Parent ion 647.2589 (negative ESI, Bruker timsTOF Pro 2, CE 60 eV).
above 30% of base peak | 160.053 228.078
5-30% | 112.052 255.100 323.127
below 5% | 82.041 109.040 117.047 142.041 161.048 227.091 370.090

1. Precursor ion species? [2M-H]-
2. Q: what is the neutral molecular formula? C16H16N6O2
3. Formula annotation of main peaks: 255.100 C12H11N6O-; 228.078 C12H10N3O2-; 160.053 C8H6N3O-
4. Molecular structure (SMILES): Cc1nc(CNC(=O)c2cccc(-c3noc(C4CC4)n3)c2)n[nH]1
5. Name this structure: 3-(5-cyclopropyl-1,2,4-oxadiazol-3-yl)-N-[(5-methyl-1H-1,2,4-triazol-3-yl)methyl]benzamide
